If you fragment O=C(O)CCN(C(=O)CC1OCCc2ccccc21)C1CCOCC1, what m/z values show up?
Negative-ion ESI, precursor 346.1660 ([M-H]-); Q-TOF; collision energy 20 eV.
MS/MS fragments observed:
{"mz": [346.1655,244.1379,172.0972,142.0874],
 "intensity": [62,16,100,7],
 "assignment": ["C19H24NO5-","","C8H14NO3-","C7H12NO2-"]}
Ion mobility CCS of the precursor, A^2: 194.5
